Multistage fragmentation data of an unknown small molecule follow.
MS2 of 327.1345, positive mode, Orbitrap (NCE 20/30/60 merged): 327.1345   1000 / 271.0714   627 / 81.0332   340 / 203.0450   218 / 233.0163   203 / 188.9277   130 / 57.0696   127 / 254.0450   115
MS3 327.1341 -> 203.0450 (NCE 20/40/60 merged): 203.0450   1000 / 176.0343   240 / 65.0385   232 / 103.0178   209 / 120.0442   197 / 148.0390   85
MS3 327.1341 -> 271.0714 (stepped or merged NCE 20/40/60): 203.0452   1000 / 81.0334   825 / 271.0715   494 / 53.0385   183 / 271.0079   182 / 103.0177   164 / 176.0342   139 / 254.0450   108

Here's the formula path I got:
C18H19N2O4+ -(C8H12O)-> C10H7N2O3+
C18H19N2O4+ -(C4H8)-> C14H11N2O4+
{"adduct": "[M+H]+", "formula": "C18H18N2O4", "smiles": "CC(C)CNC(=O)c1ccc2c(c1)C(=O)N(Cc1ccco1)C2=O"}
